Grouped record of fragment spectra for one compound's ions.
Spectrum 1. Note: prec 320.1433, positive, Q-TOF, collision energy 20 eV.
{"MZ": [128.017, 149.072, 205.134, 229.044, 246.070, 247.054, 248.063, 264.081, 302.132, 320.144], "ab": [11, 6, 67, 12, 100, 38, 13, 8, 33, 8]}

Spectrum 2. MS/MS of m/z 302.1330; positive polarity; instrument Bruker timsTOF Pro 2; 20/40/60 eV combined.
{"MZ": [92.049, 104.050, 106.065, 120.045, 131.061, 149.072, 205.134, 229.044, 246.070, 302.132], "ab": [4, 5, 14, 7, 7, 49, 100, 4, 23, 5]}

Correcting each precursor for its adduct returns 319.1360 from 320.1433 as [M+H]+, 319.1363 from 302.1330 as [M+H-H2O]+.
FORMULA	C16H21N3O2S
FRAGMENTS	from the [M+H]+ precursor, 302.132 C16H20N3OS+; 248.063 C12H12N2O2S+; 247.054 C12H11N2O2S+; 246.070 C12H12N3OS+; 205.134 C12H17N2O+
SMILES	CC(C)(C)NC(=O)c1cccc(NCc2nc(CO)cs2)c1
